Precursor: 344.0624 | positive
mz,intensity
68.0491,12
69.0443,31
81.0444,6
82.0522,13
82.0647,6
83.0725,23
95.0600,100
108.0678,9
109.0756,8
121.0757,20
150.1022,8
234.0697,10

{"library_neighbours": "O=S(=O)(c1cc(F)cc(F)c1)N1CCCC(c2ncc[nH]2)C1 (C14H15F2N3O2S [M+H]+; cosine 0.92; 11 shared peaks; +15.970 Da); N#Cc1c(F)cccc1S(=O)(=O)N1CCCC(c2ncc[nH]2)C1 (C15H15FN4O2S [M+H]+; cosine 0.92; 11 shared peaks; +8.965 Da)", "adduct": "[M+H]+", "neutral_mass": "343.0558", "formula": "C14H15ClFN3O2S", "fragments": "121.0757 C7H9N2+, 95.0600 C5H7N2+, 83.0725 C5H9N+, 82.0522 C4H6N2+, 69.0443 C3H5N2+", "groups": "sulfonamide; benzene ring; piperidine; imidazole; aryl fluoride; aryl chloride", "smiles": "Fc1ccc(Cl)cc1S(=O)(=O)N1CCCC(c2ncc[nH]2)C1", "name": "1-(5-chloro-2-fluorobenzenesulfonyl)-3-(1H-imidazol-2-yl)piperidine", "instrument": "Orbitrap ID-X", "collision_energy": "NCE 60"}
